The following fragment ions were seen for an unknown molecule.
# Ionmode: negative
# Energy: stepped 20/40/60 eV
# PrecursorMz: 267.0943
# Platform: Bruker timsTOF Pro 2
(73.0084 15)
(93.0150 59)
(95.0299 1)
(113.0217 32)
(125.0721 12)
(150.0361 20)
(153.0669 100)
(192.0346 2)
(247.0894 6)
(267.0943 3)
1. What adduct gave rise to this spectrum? [M-H]-
2. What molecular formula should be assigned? C13H14F2N2O2
3. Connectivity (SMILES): O=C(CNC(=O)c1ccc(F)cc1F)NCC1CC1
